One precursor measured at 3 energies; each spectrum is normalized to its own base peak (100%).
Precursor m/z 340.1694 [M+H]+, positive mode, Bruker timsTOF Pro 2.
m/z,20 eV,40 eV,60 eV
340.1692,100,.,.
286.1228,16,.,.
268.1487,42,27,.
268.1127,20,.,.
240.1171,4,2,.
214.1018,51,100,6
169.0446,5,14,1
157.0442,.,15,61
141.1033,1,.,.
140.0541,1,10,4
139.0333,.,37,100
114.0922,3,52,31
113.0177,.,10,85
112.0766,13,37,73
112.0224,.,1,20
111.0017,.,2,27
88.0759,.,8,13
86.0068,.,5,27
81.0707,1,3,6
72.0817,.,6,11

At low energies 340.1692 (C16H26N3O3S+) dominates the spectrum; 139.0333 (C6H7N2S+) does so at high energies.
FRAGMENTS	286.1228 C12H20N3O3S+, 268.1487 C13H22N3OS+, 268.1127 C12H18N3O2S+, 214.1018 C9H16N3OS+, 169.0446 C7H9N2OS+, 157.0442 C6H9N2OS+, 139.0333 C6H7N2S+, 114.0922 C6H12NO+
FORMULA	C16H25N3O3S
SMILES	CC(OCC1CC1)C(=O)N(CC1CN(C)CCO1)c1nccs1
